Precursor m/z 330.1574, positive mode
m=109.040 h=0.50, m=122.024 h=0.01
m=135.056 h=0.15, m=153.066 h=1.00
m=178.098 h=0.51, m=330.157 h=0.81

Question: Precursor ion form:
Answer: [M+H]+
Question: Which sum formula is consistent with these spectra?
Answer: C16H19N5O3
Question: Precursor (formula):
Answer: C16H20N5O3+
Question: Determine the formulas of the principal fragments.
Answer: 178.098 C9H12N3O+, 153.066 C7H9N2O2+, 109.040 C5H5N2O+
Question: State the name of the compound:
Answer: N-methyl-4-{[1-(1-methyl-1H-pyrazole-5-carbonyl)pyrrolidin-3-yl]oxy}pyridine-2-carboxamide
Question: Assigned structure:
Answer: CNC(=O)c1cc(OC2CCN(C(=O)c3ccnn3C)C2)ccn1
Question: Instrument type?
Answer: Bruker timsTOF Pro 2
Question: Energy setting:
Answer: 20 eV
